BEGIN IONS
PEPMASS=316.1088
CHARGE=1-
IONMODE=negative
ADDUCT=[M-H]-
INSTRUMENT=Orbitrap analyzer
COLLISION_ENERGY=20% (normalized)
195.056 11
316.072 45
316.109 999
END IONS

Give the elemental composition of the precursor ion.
C19H14N3O2-
Deduce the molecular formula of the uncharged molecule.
C19H15N3O2
Structure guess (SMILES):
O=C(Nc1cccc(NC(=O)c2ccccc2)n1)c1ccccc1
Common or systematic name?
N-(6-benzamidopyridin-2-yl)benzamide
